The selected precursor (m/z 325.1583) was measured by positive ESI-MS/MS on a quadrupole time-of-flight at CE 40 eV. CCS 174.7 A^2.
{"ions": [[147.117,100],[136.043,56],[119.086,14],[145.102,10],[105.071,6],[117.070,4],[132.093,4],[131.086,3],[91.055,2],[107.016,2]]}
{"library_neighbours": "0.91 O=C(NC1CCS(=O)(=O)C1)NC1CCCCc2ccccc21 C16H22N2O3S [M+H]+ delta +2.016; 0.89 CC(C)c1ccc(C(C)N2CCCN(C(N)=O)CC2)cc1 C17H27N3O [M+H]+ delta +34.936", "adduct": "[M+H]+", "formula": "C16H24N2O3S", "fragments": "147.117 C11H15+; 145.102 C11H13+; 136.043 C4H10NO2S+; 119.086 C9H11+; 105.071 C8H9+", "smiles": "N(CCc1c(C)cc(C)cc1C)C(=O)N1CCS(=O)(=O)CC1"}
